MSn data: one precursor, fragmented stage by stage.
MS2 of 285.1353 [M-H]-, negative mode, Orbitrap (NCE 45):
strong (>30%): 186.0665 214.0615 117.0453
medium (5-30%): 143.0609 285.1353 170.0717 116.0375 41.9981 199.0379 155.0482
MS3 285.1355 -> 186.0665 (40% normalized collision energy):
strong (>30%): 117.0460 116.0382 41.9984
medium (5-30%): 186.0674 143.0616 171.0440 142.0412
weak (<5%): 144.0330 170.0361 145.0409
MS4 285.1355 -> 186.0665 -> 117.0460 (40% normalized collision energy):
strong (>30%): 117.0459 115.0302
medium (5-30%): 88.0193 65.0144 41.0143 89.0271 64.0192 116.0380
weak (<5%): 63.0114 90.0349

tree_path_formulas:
C15H17N4O2- -(C5H9NO)-> C10H8N3O- -(C3H3NO)-> C7H5N2-
- Formula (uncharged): C15H18N4O2
- Molecular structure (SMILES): C(C)(NC(=O)c1ccc2cn[nH]c2c1)C(=O)N1CCCC1
